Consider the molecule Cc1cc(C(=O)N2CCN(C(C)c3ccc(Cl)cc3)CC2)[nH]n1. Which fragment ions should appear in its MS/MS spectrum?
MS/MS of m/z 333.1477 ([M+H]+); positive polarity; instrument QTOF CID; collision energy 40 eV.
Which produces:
87.0917 16
103.0545 55
108.0561 9
109.0400 100
139.0315 94
152.0825 39
195.1246 16
CCS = 184.4
